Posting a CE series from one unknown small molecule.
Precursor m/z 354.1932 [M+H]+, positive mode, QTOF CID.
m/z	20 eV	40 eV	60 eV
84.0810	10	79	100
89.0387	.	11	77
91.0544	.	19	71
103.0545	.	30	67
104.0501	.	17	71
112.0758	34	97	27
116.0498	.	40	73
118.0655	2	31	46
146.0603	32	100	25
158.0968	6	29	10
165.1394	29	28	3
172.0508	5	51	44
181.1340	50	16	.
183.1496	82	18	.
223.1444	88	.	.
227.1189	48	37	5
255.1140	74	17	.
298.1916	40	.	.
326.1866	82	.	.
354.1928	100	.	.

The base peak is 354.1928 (C19H24N5O2+) when the collision energy is low and 84.0810 (C5H10N+) when it is high.
Which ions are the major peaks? 183.1496 C10H19N2O+; 181.1340 C10H17N2O+; 172.0508 C9H6N3O+; 165.1394 C10H17N2+; 118.0655 C8H8N+; 112.0758 C6H10NO+; 104.0501 C7H6N+; 84.0810 C5H10N+
Formula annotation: C19H23N5O2
In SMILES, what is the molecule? O=C(NCC1CC1)C1CCCN(C(=O)c2nn[nH]c2-c2ccccc2)C1
